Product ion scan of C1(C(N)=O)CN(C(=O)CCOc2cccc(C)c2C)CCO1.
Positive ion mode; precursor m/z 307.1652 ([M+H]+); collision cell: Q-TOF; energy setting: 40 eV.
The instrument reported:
{86.0602, 1.000} C4H8NO+;{135.0810, 0.624} C9H11O+
{105.0701, 0.445} C8H9+;{185.0928, 0.240} C8H13N2O3+
{131.0825, 0.191} C5H11N2O2+;{177.0918, 0.182} C11H13O2+
{129.0660, 0.147} C5H9N2O2+;{107.0857, 0.083} C8H11+
{140.0709, 0.072} C7H10NO2+;{123.0808, 0.053} C8H11O+
{112.0394, 0.037} C5H6NO2+;{79.0543, 0.034} C6H7+
{157.0982, 0.029} C7H13N2O2+
CCS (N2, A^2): 174.4
